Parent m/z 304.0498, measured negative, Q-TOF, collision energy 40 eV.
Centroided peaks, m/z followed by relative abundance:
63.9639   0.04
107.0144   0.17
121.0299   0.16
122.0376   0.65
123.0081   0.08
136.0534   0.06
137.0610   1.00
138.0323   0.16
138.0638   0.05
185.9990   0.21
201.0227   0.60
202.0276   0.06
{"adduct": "[M-H]-", "candidate_formulas": "C11H15NO7S (+0.5 ppm), C10H13F2N5S2 (-3.2 ppm), C10H16ClF3NO2P (+3.8 ppm); 62 CHNOPSFCl formulas within 10 ppm", "formula": "C11H15NO7S", "fragments": "201.0227 C8H9O4S-, 185.9990 C7H6O4S-, 137.0610 C8H9O2-, 122.0376 C7H6O2-, 121.0299 C7H5O2-", "groups": "carboxylic acid; alcohol; methoxy; sulfonamide; benzene ring", "smiles": "COc1ccc(S(=O)(=O)NC(CO)C(=O)O)cc1OC", "name": "2-(3,4-dimethoxybenzenesulfonamido)-3-hydroxypropanoic acid"}
